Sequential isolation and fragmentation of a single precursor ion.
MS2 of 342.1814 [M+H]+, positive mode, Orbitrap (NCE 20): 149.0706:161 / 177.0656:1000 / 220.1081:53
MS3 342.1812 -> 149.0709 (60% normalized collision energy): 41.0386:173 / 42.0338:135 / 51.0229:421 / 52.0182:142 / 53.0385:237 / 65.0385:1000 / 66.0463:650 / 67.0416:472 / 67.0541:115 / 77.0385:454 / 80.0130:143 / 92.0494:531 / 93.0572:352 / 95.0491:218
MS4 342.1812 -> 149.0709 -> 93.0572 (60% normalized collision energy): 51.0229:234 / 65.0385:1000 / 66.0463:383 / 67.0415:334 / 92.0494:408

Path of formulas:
C19H24N3O3+ -(C11H15NO2)-> C8H9N2O+
Formula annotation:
C19H23N3O3
Structural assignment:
Cc1cc(C)cc(OCCNC(=O)Cn2nc(C3CC3)ccc2=O)c1
